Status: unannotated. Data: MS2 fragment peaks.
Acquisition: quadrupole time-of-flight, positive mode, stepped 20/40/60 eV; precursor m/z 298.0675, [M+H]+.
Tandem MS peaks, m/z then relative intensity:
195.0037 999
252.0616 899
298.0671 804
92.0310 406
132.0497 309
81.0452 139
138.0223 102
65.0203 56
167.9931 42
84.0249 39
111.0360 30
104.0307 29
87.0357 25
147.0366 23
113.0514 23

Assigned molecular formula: C9H13F2N3O4S
Enter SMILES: c1nn(CC(F)F)cc1S(=O)(=O)N(C)C(C)C(=O)O
Compound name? 2-[N-methyl-1-(2,2-difluoroethyl)-1H-pyrazole-4-sulfonamido]propanoic acid
